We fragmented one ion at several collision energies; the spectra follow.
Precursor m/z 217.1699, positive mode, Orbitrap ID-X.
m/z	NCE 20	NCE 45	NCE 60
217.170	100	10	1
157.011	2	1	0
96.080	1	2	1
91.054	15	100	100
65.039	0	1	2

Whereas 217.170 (C14H21N2+) is the most intense fragment under gentle conditions, 91.054 (C7H7+) prevails under harsh ones.
{"adduct": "[M+H]+", "formula": "C14H20N2", "smiles": "c1ccc(CN2CCC3(CC2)CNC3)cc1"}
